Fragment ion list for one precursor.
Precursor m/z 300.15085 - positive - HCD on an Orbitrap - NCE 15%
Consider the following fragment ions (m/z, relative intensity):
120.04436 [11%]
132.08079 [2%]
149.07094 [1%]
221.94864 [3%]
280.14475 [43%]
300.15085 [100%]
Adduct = [M+H]+
Neutral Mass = 299.1434
Formula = C17H18FN3O
Groups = amide, pyridine, piperidine
Smiles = Cc1ccc(C(=O)N2CCC(F)(c3cccnc3)CC2)cn1
